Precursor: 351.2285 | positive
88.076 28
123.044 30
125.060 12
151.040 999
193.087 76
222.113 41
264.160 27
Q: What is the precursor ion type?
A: [M+H]+
Q: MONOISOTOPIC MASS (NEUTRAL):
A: 350.2206
Q: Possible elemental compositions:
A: C12H30N8O2S (-0.1 ppm), C19H30N2O4 (+1.9 ppm), C19H30F4O (-5.9 ppm), C15H26N8O2 (+9.6 ppm); 26 CHNOPSFCl formulas within 10 ppm
Q: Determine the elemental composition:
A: C19H30N2O4
Q: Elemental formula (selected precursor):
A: C19H31N2O4+
Q: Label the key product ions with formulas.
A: 222.113 C12H16NO3+; 193.087 C11H13O3+; 151.040 C8H7O3+
Q: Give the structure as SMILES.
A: COc1cc(C(=O)NCC(C)(C)N2CCOCC2)ccc1OC(C)C
Q: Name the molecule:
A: 3-methoxy-N-[2-methyl-2-(morpholin-4-yl)propyl]-4-(propan-2-yloxy)benzamide
Q: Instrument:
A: Bruker timsTOF Pro 2
Q: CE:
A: 40 eV
Q: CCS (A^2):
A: 193.5
